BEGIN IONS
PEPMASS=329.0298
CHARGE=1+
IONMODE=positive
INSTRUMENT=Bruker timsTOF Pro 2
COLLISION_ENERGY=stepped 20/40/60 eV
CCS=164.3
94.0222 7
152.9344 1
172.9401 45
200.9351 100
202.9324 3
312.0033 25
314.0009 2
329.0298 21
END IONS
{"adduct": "[M+H]+", "formula": "C13H14BrFN2O2", "groups": "amide; benzene ring; pyrrolidine; aryl fluoride; aryl bromide", "smiles": "CC1CN(C(=O)c2ccc(F)c(Br)c2)CC1C(N)=O", "name": "(3S,4S)-1-(3-bromo-4-fluorobenzoyl)-4-methylpyrrolidine-3-carboxamide"}
